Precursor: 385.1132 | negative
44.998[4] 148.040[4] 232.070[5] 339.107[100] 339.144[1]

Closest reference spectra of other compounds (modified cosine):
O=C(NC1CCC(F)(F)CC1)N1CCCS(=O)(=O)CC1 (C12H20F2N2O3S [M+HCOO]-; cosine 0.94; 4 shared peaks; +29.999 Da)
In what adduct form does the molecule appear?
[M+HCOO]-
How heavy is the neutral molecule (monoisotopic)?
340.1147
Formulas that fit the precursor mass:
C10H21FN6O2S2 (-0.4 ppm), C15H15F3N4O2 (+0.8 ppm), C17H19ClF2N2O (-1.2 ppm), C10H16ClF3N8 (+3.4 ppm); 38 CHNOPSFCl formulas within 5 ppm
Formula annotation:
C15H15F3N4O2
What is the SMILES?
O=C(CCc1ccc(=O)[nH]c1)N1CCn2nc(C(F)(F)F)cc2C1
Instrument:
Orbitrap ID-X
Which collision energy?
NCE 20%
